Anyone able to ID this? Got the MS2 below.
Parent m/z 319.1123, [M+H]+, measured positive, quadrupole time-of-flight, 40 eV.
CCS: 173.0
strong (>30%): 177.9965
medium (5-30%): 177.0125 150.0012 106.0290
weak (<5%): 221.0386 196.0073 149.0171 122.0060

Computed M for [M+H]+: 319.1123 - 1.0073 = 318.1050
Formula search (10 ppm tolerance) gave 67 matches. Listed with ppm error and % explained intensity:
C9H18N8OS2 +1.6 ppm, 93%
C10H17F3N2O6 +3.6 ppm, 96%
C16H18N2O3S +3.8 ppm, 100%
C11H25Cl2N2O2P +6.1 ppm, 93%
Formula C16H18N2O3S matches the most product ion signal (+3.8 ppm, 9 rings plus double bonds).
Formulas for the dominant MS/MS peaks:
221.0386 C10H9N2O2S+, loss of C6H10O
177.9965 C8H4NO2S+, loss of C8H15NO
177.0125 C8H5N2OS+, loss of C8H14O2
150.0012 C7H4NOS+, loss of C9H15NO2
106.0290 C6H4NO+, loss of C10H15NO2S
Verdict: O=C(c1csc(-c2ccoc2)n1)N1CCOCC1CC1CC1 (formula C16H18N2O3S).
